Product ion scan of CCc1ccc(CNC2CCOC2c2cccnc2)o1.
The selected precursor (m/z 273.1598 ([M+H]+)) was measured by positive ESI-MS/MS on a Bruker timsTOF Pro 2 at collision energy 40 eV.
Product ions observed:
<mz_values>79.054 80.050 92.050 93.057 94.042 108.045 109.065 110.061 117.058 118.066 120.081 123.045 133.078 148.076 150.092 165.102</mz_values>
<intensity_values>3 5 6 7 4 6 100 61 2 4 3 3 2 3 5 4</intensity_values>
<ann>"C6H7+" "C5H6N+" "C6H6N+" "C6H7N+" "C6H6O+" "C6H6NO+" "C7H9O+" "C6H8NO+" "C8H7N+" "C8H8N+" "C8H10N+" "" "C8H9N2+" "C9H10NO+" "C9H12NO+" "C9H13N2O+"</ann>
